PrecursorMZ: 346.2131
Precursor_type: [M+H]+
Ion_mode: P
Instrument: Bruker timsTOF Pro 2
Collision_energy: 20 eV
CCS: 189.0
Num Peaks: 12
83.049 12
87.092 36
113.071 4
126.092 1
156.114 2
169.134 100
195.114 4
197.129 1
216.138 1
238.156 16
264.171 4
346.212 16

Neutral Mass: 345.2052
Formula: C19H27N3O3
Groups: amide, urea, benzene ring, piperazine
Smiles: CC1CC1C(=O)N1CCN(C(=O)NCCOc2ccc(C)cc2)CC1
